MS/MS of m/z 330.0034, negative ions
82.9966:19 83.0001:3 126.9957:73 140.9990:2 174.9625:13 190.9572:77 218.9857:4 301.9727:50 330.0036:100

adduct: [M-H]-
formula: C13H14ClNO3S2
smiles: CCOc1ccc(Cl)cc1S(=O)(=O)NCc1cccs1
name: 5-chloro-2-ethoxy-N-[(thiophen-2-yl)methyl]benzene-1-sulfonamide
instrument: Bruker timsTOF Pro 2
collision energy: stepped 20/40/60 eV
ccs: 169.4
